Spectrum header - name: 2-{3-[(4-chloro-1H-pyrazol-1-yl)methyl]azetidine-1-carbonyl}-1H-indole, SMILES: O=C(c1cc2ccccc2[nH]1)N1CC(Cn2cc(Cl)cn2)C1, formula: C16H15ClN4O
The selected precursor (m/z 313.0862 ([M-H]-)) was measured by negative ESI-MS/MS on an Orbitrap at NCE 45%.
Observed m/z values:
Big peaks (>30%)	100.9905, 116.0499, 171.0554
Mid-size peaks (5-30%)	41.9980
Small peaks (<5%)	144.0448, 158.0609, 159.0555, 313.0852
